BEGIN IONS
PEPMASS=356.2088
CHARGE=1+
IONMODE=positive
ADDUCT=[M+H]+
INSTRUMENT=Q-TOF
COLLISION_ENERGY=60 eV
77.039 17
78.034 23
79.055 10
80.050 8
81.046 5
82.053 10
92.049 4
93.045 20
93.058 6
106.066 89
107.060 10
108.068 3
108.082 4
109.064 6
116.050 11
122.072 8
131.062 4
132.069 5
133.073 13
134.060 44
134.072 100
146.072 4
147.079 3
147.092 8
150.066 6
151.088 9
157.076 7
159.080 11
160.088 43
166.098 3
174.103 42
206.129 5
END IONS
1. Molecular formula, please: C19H25N5O2
2. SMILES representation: CCc1cnccc1C(=O)NCC1CC(OC)CN1c1cc(C)ncn1
